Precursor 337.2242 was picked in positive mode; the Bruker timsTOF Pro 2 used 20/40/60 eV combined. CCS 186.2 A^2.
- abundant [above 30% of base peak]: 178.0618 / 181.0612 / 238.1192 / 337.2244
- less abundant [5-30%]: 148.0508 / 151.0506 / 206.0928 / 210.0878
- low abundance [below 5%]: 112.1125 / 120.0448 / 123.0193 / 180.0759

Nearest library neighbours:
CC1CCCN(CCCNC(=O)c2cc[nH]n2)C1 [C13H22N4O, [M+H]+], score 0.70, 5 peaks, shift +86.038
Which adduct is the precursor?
[M+H]+
Determine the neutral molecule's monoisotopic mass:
336.2161
Which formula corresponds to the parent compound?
C17H28N4O3
Groups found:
amide, methoxy, tertiary amine, piperidine
Resolved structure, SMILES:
COCCn1nc(C(=O)NCCCN2CCC(C)CC2)ccc1=O
